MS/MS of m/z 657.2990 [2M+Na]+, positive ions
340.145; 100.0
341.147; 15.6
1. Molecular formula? C17H20FN3O2
2. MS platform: Bruker timsTOF Pro 2
3. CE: 20/40/60 eV combined
4. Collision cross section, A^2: 256.0
